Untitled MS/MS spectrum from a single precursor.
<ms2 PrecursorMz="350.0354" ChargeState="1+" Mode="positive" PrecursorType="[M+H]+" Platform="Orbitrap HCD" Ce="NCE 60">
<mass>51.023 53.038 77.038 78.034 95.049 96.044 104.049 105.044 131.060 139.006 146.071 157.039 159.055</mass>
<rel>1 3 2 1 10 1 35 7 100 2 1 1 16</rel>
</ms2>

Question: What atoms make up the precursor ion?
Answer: C15H13ClN3O3S+
Question: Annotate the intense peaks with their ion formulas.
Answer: 159.055 C9H7N2O+; 131.060 C8H7N2+
Question: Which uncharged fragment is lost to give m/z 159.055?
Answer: C6H6ClNO2S
Question: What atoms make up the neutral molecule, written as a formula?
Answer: C15H12ClN3O3S
Question: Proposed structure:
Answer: c1cnc(-c2ccco2)c(CNS(=O)(=O)c2ccccc2Cl)n1
